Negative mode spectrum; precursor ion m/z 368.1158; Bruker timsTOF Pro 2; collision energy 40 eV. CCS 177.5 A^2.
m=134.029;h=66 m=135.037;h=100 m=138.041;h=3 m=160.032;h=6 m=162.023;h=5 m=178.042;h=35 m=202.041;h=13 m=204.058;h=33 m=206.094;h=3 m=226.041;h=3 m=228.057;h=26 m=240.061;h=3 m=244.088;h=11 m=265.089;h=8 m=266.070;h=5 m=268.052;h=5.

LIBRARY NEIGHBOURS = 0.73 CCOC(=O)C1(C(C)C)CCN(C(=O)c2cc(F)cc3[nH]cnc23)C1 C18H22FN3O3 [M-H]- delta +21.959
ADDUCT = [M-H]-
FORMULA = C18H16FN5O3
FRAGMENTS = 178.042 C8H5FN3O-; 135.037 C7H4FN2-; 134.029 C7H3FN2-
SMILES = c1nc(C(=O)NC)c(C2C3CC2N(C(=O)c2cc(F)cc4[nH]cnc24)C3)o1
